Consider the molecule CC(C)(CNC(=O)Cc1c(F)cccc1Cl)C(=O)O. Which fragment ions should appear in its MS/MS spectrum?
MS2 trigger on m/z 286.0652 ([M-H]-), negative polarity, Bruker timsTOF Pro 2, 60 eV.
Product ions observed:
ms2 = {87.044: (34, "C4H7O2-"), 102.034: (7, "C7H4N-"), 116.071: (100, "C5H10NO2-"), 130.030: (20, "C8H4NO-"), 143.007: (20, "C7H5ClF-"), 166.006: (28, "C8H5ClNO-")}
